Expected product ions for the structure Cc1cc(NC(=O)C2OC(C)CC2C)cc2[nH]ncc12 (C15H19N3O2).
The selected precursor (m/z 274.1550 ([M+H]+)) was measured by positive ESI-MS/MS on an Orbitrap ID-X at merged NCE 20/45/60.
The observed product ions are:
43.0178 27
99.0803 9
131.0603 7
133.0634 9
146.0712 6
148.0868 44
174.0662 9
274.1549 100
